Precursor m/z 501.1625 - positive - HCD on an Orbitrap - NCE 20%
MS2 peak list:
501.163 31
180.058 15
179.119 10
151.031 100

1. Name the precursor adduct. [M+H]+
2. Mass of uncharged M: 500.1537
3. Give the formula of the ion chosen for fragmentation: C26H30ClN2O4S+
4. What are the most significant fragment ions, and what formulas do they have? 180.058 C10H11ClN+; 179.119 C10H15N2O+; 151.031 C9H8Cl+
5. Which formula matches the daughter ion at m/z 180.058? C10H11ClN+
6. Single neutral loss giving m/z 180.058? C16H19NO4S
7. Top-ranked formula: C26H29ClN2O4S
8. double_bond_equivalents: 13
9. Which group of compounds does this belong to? Sulfanilides
10. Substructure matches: alcohol; methoxy; tertiary amine; aniline nitrogen; sulfonamide; benzene ring; aryl chloride
11. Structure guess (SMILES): COc1ccc(S(=O)(=O)N(CCO)c2ccccc2CN(C)CC=Cc2ccc(Cl)cc2)cc1
12. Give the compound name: kn-93
